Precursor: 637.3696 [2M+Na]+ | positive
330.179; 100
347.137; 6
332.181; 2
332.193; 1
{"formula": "C16H25N3O3", "instrument": "Bruker timsTOF Pro 2", "collision_energy": "20 eV", "ccs": "244.9"}
